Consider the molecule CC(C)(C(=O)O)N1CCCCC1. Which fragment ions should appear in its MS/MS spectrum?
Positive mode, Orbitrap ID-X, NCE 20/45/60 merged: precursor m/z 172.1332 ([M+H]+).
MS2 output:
mz_array = np.array([41.0385,58.0650,59.0491,69.0698,70.0649,84.0807,86.0965,126.1279,172.1334])
intensity_array = np.array([0.03,0.04,0.09,0.08,0.05,0.13,0.28,0.57,1.00])
